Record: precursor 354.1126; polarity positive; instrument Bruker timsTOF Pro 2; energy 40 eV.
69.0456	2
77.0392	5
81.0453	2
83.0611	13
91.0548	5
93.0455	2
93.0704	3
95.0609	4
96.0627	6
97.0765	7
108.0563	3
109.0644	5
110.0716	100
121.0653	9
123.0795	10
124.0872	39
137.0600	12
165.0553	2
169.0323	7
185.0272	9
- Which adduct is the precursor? [M+H]+
- Candidate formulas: C23H15NO3 (+0.4 ppm), C8H16F5N7OS (-1.1 ppm), C15H19N3O5S (+2.2 ppm), C10H17F2N7O3S (-8.0 ppm); 94 CHNOPSFCl formulas within 10 ppm
- Best-fit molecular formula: C15H19N3O5S
- What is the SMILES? CCN(c1cnn(C)c1)S(=O)(=O)c1ccc(OC)c(CC(=O)O)c1
